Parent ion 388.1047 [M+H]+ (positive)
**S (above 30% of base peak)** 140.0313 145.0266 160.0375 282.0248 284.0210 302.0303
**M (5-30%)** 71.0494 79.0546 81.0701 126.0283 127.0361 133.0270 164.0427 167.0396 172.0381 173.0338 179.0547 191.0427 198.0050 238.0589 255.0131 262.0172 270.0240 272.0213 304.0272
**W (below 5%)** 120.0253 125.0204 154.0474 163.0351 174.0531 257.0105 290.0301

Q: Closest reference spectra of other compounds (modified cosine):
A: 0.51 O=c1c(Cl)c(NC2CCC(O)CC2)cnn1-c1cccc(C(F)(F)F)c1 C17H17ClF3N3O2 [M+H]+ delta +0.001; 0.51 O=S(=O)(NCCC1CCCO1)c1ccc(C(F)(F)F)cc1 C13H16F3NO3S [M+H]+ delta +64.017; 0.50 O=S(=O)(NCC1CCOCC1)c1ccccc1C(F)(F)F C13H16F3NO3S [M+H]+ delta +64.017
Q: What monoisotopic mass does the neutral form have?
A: 387.0961
Q: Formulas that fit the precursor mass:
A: C10H17ClF3N9S (+1.5 ppm), C17H17ClF3N3O2 (+3.3 ppm), C11H20Cl2FN7O3 (-3.7 ppm); 148 CHNOPSFCl formulas within 10 ppm
Q: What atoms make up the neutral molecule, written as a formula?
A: C17H17ClF3N3O2
Q: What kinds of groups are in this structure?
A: benzene ring, trifluoromethyl, aryl chloride
Q: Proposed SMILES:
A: FC(F)(F)c1cccc(-n2ncc(NCCC3CCCO3)c(Cl)c2=O)c1
Q: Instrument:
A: Bruker timsTOF Pro 2
Q: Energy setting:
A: 60 eV
Q: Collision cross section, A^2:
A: 188.2
